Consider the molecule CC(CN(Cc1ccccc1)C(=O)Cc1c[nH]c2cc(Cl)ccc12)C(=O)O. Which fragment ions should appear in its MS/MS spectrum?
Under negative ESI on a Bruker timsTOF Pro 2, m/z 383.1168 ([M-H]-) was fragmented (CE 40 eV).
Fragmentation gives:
[73.0299,9]
[77.0401,3]
[162.0118,74]
[164.0279,9]
[174.0917,2]
[190.0075,27]
[192.1034,100]
[297.0801,11]
CCS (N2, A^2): 192.8
